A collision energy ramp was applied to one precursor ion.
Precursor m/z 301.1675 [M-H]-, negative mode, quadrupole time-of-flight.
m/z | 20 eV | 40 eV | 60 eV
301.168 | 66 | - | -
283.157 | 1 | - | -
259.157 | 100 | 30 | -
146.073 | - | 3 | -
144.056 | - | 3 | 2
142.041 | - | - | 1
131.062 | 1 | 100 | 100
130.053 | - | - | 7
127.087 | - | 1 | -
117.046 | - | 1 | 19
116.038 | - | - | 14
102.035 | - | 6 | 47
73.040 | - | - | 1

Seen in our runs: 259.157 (C14H19N4O-) tops the low-energy scan, 131.062 (C8H7N2-) tops the high-energy scan.
1. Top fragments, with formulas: 259.157 C14H19N4O-, 131.062 C8H7N2-, 117.046 C7H5N2-, 116.038 C7H4N2-, 102.035 C7H4N-
2. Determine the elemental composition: C16H22N4O2
3. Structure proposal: C(NC(=O)C(NC(C)=O)C(C)C)c1nc2ccccc2n1C
4. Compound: 2-acetamido-3-methyl-N-[(1-methyl-1H-1,3-benzodiazol-2-yl)methyl]butanamide
